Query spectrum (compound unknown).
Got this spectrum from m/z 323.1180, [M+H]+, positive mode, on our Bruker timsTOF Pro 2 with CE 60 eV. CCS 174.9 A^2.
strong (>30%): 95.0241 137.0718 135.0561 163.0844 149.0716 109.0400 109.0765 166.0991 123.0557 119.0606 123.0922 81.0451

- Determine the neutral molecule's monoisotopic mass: 322.1100
- Determine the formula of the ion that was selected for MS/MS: C14H19N4O3S+
- What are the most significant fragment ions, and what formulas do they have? 149.0716 C8H9N2O+; 137.0718 C7H9N2O+; 135.0561 C7H7N2O+
- Can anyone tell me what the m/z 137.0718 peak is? C7H9N2O+
- What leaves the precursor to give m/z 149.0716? C6H10N2O2S
- MolecularFormula: C14H18N4O3S
- From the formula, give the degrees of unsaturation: 8
- Substructures: carboxylic acid; amide; pyrazole; thiazole
- Resolved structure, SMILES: s1cc(C(=O)O)nc1CNC(=O)c1cn(CC)nc1C(C)C
